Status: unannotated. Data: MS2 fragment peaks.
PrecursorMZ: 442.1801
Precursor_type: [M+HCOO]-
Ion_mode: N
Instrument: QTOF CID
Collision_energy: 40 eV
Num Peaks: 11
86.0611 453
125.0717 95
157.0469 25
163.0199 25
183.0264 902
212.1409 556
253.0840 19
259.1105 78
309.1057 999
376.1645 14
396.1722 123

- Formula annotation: C19H25F2N3O4
- Which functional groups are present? amide, urea, benzene ring, piperidine, morpholine
- Assigned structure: O1CCN(C(=O)NC2CCN(C(=O)Cc3ccc(OC(F)F)cc3)CC2)CC1
- Any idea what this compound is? N-(1-{2-[4-(difluoromethoxy)phenyl]acetyl}piperidin-4-yl)morpholine-4-carboxamide
